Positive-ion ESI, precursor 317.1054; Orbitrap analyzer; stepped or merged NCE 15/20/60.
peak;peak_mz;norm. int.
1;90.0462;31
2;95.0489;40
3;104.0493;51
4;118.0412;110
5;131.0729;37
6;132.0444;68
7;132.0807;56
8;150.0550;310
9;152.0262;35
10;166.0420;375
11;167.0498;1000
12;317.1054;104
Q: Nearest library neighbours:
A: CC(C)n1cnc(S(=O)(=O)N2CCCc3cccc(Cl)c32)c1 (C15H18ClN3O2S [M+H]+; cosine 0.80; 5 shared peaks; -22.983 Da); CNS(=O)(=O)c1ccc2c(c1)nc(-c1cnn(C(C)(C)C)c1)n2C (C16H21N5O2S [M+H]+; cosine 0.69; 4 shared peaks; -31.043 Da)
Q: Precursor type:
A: [M+H]+
Q: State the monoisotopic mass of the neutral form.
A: 316.0979
Q: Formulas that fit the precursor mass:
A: C14H20O6S (+0.2 ppm), C17H17ClN2O2 (+0.8 ppm), C8H21N4O5PS (+3.5 ppm); 30 CHNOPSFCl formulas within 5 ppm
Q: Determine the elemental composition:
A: C17H17ClN2O2
Q: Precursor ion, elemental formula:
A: C17H18ClN2O2+
Q: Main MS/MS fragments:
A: 166.0420 C9H9ClN+, 150.0550 C8H8NO2+, 132.0444 C8H6NO+
Q: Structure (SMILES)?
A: O=C(NO)c1ccc(CN2CCCc3cc(Cl)ccc32)cc1
